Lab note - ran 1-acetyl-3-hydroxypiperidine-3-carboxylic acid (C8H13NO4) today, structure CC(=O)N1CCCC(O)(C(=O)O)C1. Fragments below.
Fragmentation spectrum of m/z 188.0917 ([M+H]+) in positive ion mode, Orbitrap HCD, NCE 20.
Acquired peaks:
{100.0753, 15}
{128.0704, 12}
{142.0861, 39}
{146.0810, 100}
{188.0917, 28}
